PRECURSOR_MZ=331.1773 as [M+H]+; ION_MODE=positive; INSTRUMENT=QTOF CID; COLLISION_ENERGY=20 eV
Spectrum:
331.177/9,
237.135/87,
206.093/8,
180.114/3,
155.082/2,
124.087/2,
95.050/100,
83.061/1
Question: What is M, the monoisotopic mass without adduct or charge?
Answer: 330.1692
Question: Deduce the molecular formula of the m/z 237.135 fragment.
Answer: C11H17N4O2+
Question: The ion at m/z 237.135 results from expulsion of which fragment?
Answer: C6H6O
Question: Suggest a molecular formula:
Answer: C17H22N4O3
Question: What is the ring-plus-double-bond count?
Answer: 9
Question: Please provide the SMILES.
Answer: Cc1ccc(CN(C)C(=O)C2CC(=O)N(C)C2c2nccn2C)o1
